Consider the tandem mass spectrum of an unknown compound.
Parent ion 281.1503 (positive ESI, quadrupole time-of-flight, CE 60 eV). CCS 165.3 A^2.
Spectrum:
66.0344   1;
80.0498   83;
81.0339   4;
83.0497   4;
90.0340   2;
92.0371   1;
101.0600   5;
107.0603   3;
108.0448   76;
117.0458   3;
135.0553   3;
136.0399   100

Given [M+H]+, one obtains M = 281.1503 - 1.0073 = 280.1430 Da.
Neutral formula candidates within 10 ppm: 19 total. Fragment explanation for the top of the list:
C14H20N2O4 +2.6 ppm, 100%
C12H17FN6O -6.3 ppm, 63%
C14H21ClN4 -8.7 ppm, 60%
Record: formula C14H20N2O4; mass accuracy +2.6 ppm; RDBE 6; chosen by fragment support.
Subformula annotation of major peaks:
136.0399 C7H6NO2+, loss of C7H15NO2
117.0458 C7H5N2+, loss of C7H16O4
108.0448 C6H6NO+, loss of C8H15NO3
101.0600 C5H9O2+, loss of C9H12N2O2
83.0497 C5H7O+, loss of C9H14N2O3
81.0339 C5H5O+, loss of C9H16N2O3
80.0498 C5H6N+, loss of C9H15NO4
The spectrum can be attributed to ethyl 4-[(6-methyl-2-oxo-1,2-dihydropyridin-3-yl)formamido]pentanoate, C14H20N2O4, O=C(CCC(C)NC(=O)c1ccc(C)[nH]c1=O)OCC.
